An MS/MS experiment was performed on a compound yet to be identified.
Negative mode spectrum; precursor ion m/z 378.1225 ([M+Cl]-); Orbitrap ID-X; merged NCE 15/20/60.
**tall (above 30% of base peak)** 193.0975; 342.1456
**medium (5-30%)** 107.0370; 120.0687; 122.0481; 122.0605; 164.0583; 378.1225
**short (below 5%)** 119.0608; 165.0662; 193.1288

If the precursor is [M+Cl]-, then M = 378.1225 - 34.9694 = 343.1531 Da.
Mass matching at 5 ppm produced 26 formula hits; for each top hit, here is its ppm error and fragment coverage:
C18H21N3O4 -0.3 ppm, 99%
C13H22ClN7O2 +2.2 ppm, 100%
C11H21N9O2S -2.3 ppm, 100%
C12H22N7O3P +2.7 ppm, 100%
Candidate C18H21N3O4 preferred (-0.3 ppm, RDBE 10); candidates such as C13H22ClN7O2 achieve the same coverage only with more heteroatom kinds.
Fragment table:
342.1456 C18H20N3O4-, loss of hydrogen chloride (ClH)
193.0975 C10H13N2O2-, loss of C8H8ClNO2
122.0605 C7H8NO-, loss of C11H13ClN2O3
120.0687 C7H8N2-, loss of C11H13ClNO4
Fragment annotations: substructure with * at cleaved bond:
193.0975 *Nc1cc(C(=O)OCC)c(C)nc1C
122.0605 *Nc1cccc(OC)c1
120.0687 *Nc1cc(*)c(C)nc1C
Formula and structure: C18H21N3O4; COc1cccc(NC(=O)Nc2cc(C(=O)OCC)c(C)nc2C)c1
